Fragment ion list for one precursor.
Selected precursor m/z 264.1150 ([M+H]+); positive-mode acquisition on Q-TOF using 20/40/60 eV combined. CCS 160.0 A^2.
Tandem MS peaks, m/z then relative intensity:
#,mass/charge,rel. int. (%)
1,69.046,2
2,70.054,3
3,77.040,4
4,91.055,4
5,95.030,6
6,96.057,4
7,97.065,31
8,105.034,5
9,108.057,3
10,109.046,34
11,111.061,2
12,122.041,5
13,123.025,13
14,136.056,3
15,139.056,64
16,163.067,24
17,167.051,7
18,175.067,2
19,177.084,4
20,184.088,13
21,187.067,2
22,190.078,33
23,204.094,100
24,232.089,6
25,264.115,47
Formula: C13H14FN3O2
Smiles: COC(=O)C(Nc1cnn(C)c1)c1ccccc1F
